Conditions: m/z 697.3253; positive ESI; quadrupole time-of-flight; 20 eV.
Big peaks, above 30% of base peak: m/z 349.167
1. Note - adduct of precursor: [2M+H]+
2. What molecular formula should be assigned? C20H20N4O2
3. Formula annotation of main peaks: 349.167 C20H21N4O2+
